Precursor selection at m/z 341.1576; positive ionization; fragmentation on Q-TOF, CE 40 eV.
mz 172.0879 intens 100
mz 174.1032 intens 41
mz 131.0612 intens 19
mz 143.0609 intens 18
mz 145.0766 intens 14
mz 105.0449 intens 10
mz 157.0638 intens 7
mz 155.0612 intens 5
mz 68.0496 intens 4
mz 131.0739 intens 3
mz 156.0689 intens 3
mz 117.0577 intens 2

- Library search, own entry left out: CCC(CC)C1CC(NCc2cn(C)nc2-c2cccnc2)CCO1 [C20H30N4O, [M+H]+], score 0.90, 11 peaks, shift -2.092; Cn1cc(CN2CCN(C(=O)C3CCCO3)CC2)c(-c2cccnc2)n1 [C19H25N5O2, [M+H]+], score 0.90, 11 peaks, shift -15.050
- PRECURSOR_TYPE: [M+H]+
- Neutral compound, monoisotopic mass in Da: 340.1511
- Which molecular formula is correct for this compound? C16H19F3N4O
- Which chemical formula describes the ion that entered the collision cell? C16H20F3N4O+
- Which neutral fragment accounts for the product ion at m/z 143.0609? C7H13F3N2O
- Please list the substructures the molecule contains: alcohol; tertiary amine; pyridine; piperidine; pyrazole; trifluoromethyl
- Give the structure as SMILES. Cn1cc(CN2CCC(O)(C(F)(F)F)CC2)c(-c2cccnc2)n1
